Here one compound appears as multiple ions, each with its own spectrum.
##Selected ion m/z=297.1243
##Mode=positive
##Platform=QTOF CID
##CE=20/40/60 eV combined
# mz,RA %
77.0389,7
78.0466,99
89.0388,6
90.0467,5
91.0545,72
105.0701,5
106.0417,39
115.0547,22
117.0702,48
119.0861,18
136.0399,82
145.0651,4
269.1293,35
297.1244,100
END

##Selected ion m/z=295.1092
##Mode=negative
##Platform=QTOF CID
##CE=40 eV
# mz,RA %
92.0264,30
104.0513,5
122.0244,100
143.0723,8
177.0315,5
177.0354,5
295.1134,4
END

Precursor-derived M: 296.1170 from 297.1243 as [M+H]+; 296.1165 from 295.1092 as [M-H]-.
{"formula": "C17H16N2O3", "fragments": "from the [M-H]- precursor, 177.0315 C8H5N2O3-; 122.0244 C6H4NO2-; 104.0513 C7H6N-; 92.0264 C6H4O-", "smiles": "O=C(NCc1ccc([N+](=O)[O-])cc1)C1(c2ccccc2)CC1"}
